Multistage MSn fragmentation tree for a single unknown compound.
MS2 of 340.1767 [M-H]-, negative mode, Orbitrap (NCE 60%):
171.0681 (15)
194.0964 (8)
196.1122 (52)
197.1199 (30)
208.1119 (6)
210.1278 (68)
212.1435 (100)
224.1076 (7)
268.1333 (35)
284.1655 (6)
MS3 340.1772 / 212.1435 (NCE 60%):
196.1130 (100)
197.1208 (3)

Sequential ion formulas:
C18H22N5O2-, minus C3H4N4O2 gives C15H18N-
FORMULA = C18H23N5O2
SMILES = CCOC(=O)C1=C(C)Nc2nnnn2C1c1ccc(C(C)(C)C)cc1
